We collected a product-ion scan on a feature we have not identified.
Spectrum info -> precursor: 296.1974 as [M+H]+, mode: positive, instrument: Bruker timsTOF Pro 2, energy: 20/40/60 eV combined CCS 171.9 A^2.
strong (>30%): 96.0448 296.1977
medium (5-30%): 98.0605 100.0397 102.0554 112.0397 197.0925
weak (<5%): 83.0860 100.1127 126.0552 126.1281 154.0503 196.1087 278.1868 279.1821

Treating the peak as [M+H]+ leaves a neutral of 296.1974 - 1.0073 = 295.1901 Da.
There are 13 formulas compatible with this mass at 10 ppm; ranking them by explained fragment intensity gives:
C15H25N3O3 +1.8 ppm, 99%
C9H26N7O2P +5.3 ppm, 31%
C10H26ClN7O +4.7 ppm, 29%
Highest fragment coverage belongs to C15H25N3O3, which deviates by +1.8 ppm and has RDBE 5.
Main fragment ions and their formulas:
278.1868 C15H24N3O2+, loss of water (H2O)
197.0925 C9H13N2O3+, loss of C6H13N
112.0397 C5H6NO2+, loss of C10H20N2O
102.0554 C4H8NO2+, loss of C11H18N2O
100.0397 C4H6NO2+, loss of C11H20N2O
98.0605 C5H8NO+, loss of C10H18N2O2
96.0448 C5H6NO+, loss of C10H20N2O2
Pieces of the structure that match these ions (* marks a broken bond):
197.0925 *CCNC(=O)COCc1ncc(C)o1
112.0397 *OCc1ncc(C)o1
98.0605 *Cc1ncc(C)o1
96.0448 *Cc1ncc(C)o1
Top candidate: N-[2-(2,2-dimethylpyrrolidin-1-yl)ethyl]-2-[(5-methyl-1,3-oxazol-2-yl)methoxy]acetamide, C15H25N3O3, SMILES Cc1cnc(COCC(=O)NCCN2CCCC2(C)C)o1
